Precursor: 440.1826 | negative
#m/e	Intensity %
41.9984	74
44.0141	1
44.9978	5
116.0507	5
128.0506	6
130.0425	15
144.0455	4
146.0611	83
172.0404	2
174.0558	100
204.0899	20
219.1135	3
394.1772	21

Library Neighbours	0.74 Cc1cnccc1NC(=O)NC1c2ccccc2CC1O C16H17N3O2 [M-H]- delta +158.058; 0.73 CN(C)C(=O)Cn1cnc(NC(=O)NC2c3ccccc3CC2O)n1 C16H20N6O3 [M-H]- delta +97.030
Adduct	[M+HCOO]-
Neutral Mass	395.1845
Candidate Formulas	C22H25N3O4 (-0.3 ppm), C12H29ClF3N7S (-0.5 ppm), C15H25N9O2S (-2.0 ppm); 44 CHNOPSFCl formulas within 5 ppm
Formula	C22H25N3O4
Diagnostic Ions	41.9984 = cyanate
Groups	amide; alcohol; methoxy; urea; benzene ring; pyrrolidine
Smiles	c1(NC(=O)NC2c3ccccc3CC2O)cc(C(=O)N2CCCC2)ccc1OC
Instrument	Orbitrap ID-X, MSn scans merged into one pseudo-MS2
Collision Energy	NCE 15/20/40/60 merged
